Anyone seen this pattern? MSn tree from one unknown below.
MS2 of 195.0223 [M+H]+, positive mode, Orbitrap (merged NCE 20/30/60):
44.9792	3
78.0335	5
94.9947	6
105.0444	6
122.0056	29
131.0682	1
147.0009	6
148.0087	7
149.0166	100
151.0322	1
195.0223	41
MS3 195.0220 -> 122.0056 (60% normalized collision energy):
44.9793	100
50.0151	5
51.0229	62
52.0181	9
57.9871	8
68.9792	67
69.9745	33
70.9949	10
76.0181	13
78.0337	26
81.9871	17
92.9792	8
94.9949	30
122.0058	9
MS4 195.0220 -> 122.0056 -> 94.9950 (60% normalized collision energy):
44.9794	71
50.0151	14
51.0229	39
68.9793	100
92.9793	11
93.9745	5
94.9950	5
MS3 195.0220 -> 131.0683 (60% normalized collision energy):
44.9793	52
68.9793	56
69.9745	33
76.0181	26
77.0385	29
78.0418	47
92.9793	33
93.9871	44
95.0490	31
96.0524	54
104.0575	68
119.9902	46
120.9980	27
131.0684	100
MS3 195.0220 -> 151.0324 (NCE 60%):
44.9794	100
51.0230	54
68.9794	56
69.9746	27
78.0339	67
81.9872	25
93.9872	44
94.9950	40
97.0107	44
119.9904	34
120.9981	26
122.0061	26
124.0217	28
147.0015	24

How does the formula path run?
C8H7N2O2S+ -(CO2)-> C7H7N2S+
Formula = C8H6N2O2S
Smiles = Cc1csc2c(C(=O)O)ncnc12
